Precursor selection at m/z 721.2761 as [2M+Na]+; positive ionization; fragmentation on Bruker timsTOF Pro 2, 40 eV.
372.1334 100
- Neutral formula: C20H19N3O3
